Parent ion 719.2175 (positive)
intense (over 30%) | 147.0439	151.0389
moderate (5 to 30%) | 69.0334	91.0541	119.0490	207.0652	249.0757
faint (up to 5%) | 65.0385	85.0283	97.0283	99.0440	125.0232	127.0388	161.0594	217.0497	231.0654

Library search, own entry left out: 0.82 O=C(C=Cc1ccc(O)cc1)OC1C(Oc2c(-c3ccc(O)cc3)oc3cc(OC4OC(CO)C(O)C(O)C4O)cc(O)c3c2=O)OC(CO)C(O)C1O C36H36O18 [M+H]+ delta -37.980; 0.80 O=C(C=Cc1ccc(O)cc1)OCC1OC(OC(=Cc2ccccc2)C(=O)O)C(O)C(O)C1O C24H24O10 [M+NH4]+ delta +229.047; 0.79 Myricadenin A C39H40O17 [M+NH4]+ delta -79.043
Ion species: [M+H]+
Exact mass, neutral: 718.2109
Identify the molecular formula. C34H38O17
Q: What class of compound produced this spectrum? Organic oxygen compounds > Organooxygen compounds
Assigned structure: c1cc(O)ccc1C=CC(=O)OC1C(Oc2cc(OC3OC(CO)C(O)C(O)C3O)cc(C)c2-c2cc(OC)cc(=O)o2)OC(CO)C(O)C1O
What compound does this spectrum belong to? Aloenin B
Which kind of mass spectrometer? Orbitrap ID-X
Collision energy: NCE 60%
